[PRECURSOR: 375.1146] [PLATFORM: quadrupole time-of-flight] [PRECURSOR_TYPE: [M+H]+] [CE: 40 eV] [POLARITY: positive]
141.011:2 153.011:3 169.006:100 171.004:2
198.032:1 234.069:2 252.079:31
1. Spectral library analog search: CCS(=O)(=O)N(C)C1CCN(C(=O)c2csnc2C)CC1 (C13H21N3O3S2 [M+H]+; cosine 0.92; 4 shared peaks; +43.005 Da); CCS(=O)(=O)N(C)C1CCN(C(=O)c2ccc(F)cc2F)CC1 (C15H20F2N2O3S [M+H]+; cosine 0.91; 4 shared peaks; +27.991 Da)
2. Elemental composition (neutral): C16H23ClN2O4S
3. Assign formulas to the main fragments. 252.079 C13H15ClNO2+, 169.006 C8H6ClO2+
4. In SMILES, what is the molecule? CCCS(=O)(=O)NC1CCN(Cc2cc(C(=O)O)ccc2Cl)CC1
